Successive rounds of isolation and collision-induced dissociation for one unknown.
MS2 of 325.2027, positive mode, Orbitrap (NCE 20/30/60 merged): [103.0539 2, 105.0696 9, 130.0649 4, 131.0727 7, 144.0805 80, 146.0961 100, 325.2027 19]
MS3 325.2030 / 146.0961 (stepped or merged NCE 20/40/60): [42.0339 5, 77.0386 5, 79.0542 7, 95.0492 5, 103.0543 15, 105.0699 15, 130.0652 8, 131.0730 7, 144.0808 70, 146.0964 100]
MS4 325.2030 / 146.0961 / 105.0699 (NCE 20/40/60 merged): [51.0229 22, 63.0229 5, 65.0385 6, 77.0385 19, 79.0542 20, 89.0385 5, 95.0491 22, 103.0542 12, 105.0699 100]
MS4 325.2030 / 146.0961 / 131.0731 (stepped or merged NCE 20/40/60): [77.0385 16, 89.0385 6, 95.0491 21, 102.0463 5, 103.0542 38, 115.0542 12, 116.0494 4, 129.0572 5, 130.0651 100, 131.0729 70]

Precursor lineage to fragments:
C19H25N4O+, minus C9H13N3O gives C10H12N+, minus C2H3N gives C8H9+
C19H25N4O+, minus C9H13N3O gives C10H12N+, minus CH3 gives C9H9N+
Q: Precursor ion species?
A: [M+H]+
Q: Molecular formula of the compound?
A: C19H24N4O
Q: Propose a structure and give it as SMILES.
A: CN1Cc2ccccc2C(NC(=O)c2ccnn2C2CCCC2)C1
